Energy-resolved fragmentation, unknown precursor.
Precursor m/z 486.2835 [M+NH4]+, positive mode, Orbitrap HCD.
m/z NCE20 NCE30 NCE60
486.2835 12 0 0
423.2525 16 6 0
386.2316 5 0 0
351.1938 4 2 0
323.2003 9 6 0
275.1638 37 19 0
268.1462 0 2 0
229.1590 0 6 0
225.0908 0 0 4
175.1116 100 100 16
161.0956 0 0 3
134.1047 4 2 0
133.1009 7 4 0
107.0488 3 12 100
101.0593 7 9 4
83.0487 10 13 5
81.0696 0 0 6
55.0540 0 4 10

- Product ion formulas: 423.2525 C27H35O4+, 275.1638 C17H23O3+, 175.1116 C12H15O+, 83.0487 C5H7O+, 55.0540 C4H7+
- What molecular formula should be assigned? C28H36O6
- Can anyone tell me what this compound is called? clinofibrate
- Proposed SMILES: C1(c2ccc(OC(C)(CC)C(=O)O)cc2)(c2ccc(OC(C)(CC)C(=O)O)cc2)CCCCC1
